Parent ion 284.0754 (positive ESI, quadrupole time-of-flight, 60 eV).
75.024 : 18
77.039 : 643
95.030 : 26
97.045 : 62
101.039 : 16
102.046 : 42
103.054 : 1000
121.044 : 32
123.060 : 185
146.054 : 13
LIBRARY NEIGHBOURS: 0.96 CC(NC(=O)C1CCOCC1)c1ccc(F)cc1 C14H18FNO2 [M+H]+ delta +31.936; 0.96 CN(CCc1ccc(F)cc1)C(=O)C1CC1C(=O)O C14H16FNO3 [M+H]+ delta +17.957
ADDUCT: [M+H]+
FORMULA: C13H14FNO3S
FRAGMENTS: 123.060 C8H8F+; 121.044 C8H6F+; 103.054 C8H7+; 102.046 C8H6+; 97.045 C6H6F+; 77.039 C6H5+
DIAGNOSTIC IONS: 77.039 = phenyl
NAME: 5-{[1-(4-fluorophenyl)ethanesulfonyl]methyl}-3-methyl-1,2-oxazole
SMILES: Cc1cc(CS(=O)(=O)C(C)c2ccc(F)cc2)on1
